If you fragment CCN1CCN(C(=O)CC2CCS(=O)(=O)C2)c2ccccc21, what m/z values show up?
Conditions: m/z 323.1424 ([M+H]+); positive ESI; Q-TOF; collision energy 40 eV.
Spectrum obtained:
strong (>30%): 133.032 [C5H9O2S+] 134.084 [C8H10N2+] 147.092 [C9H11N2+] 162.116 [C10H14N2+]
medium (5-30%): 133.077 [C8H9N2+] 161.027 [C6H9O3S+] 161.107 [C10H13N2+] 229.134 [C14H17N2O+]
weak (<5%): 67.054 [C5H7+] 69.070 [C5H9+] 135.027 294.105 [C14H18N2O3S+]
Ion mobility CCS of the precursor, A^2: 167.9
